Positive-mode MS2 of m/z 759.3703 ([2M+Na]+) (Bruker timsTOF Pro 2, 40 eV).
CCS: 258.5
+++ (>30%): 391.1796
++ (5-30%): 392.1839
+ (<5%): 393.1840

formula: C22H25FN2O2
fragments: 391.1796 C22H25FN2NaO2+
